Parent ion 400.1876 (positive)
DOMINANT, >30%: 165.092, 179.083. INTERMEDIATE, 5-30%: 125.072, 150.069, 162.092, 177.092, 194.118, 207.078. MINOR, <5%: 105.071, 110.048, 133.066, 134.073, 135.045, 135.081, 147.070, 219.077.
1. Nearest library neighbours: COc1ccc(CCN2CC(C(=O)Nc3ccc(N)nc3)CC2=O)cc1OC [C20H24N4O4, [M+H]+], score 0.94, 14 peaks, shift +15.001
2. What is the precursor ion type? [M+H]+
3. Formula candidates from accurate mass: C21H25N3O5 (+2.3 ppm), C22H26FN3OS (+5.7 ppm), C11H26F5N7OS (-9.1 ppm); 93 CHNOPSFCl formulas within 10 ppm
4. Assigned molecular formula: C21H25N3O5
5. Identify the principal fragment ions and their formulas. 207.078 C10H11N2O3+; 179.083 C9H11N2O2+; 165.092 C10H13O2+
6. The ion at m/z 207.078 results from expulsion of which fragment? C11H15NO2
7. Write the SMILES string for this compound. COc1ccc(NC(=O)C2CC(=O)N(CCc3ccc(OC)c(OC)c3)C2)cn1
8. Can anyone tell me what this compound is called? 1-[2-(3,4-dimethoxyphenyl)ethyl]-N-(6-methoxypyridin-3-yl)-5-oxopyrrolidine-3-carboxamide
9. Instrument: Bruker timsTOF Pro 2
10. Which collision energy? 40 eV
11. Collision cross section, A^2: 186.8
